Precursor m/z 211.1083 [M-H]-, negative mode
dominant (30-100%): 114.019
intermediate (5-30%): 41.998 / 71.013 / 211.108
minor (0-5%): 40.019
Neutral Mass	212.1161
Candidate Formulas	C8H18F2N2S (-1.4 ppm), C5H17ClN6O (+1.6 ppm), C10H16N2O3 (-2.4 ppm)
Formula	C10H16N2O3
Precursor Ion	C10H15N2O3-
Diagnostic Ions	41.998 = cyanate
Smiles	CC(NC(=O)N1CC2CCC1C2)C(=O)O
Instrument	Orbitrap ID-X
Collision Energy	NCE 20/30/60 merged
